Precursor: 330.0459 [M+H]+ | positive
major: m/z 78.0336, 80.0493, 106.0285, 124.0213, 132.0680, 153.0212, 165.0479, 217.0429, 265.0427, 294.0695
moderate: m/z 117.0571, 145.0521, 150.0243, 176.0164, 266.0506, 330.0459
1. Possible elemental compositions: C16H12ClN3OS (-1.0 ppm), C9H9ClFN9S (+3.7 ppm), C12H13FN3O3PS (-4.0 ppm); 43 CHNOPSFCl formulas within 5 ppm
2. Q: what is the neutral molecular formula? C16H12ClN3OS
3. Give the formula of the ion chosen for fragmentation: C16H13ClN3OS+
4. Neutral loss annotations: ClH (hydrogen chloride) to 294.0695
5. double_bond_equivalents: 12
6. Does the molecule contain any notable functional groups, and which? ketone, aniline nitrogen, benzene ring, pyridine, thiazole, aryl chloride
7. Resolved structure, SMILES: Cc1nc(Nc2ccc(Cl)cc2)sc1C(=O)c1ccncc1
8. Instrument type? Orbitrap ID-X
9. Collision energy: NCE 60
